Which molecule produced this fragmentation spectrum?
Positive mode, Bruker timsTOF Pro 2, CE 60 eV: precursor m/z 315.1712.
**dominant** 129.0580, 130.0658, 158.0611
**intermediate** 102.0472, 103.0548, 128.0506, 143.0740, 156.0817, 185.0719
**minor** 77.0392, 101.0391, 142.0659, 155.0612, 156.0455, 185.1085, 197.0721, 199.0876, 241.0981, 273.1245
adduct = [M+H]+
formula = C18H22N2O3
smiles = O(CC1CN(C(=O)c2ccc3ncccc3c2)CCO1)C(C)C
name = 6-{2-[(propan-2-yloxy)methyl]morpholine-4-carbonyl}quinoline
